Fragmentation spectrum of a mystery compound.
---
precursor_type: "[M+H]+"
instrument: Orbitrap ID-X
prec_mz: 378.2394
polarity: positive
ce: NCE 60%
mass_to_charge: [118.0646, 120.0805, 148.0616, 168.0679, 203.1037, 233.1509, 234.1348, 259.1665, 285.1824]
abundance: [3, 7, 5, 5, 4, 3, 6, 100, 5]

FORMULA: C21H27N7
SMILES: C1CCCCN1c1nc(N2CCN(c3ccccc3)CC2)nc2c1cnn2C
